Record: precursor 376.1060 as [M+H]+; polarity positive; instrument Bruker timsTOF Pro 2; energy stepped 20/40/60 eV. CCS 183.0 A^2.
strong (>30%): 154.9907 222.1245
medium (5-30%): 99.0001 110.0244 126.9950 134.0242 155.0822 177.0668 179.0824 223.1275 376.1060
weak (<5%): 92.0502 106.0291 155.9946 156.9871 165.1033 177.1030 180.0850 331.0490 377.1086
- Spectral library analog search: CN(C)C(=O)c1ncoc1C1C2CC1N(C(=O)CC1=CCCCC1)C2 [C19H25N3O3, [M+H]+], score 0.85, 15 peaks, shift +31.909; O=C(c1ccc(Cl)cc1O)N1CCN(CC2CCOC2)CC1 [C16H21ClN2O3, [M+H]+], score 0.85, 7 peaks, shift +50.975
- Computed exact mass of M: 375.0986
- Which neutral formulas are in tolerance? C18H18ClN3O4 (+0.4 ppm), C10H18N9O3PS (-1.0 ppm), C11H15ClFN9O3 (+4.5 ppm), C11H12F3N9O3 (-7.5 ppm), C13H24ClF2N3OS2 (-8.0 ppm); 130 CHNOPSFCl formulas within 10 ppm
- Which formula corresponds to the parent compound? C18H18ClN3O4
- Which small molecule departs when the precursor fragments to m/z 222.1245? C7H3ClO2
- 2D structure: CN(C)C(=O)c1ncoc1C1C2CC1N(C(=O)c1ccc(O)c(Cl)c1)C2
- Compound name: 5-[2-(3-chloro-4-hydroxybenzoyl)-2-azabicyclo[2.1.1]hexan-5-yl]-N,N-dimethyl-1,3-oxazole-4-carboxamide
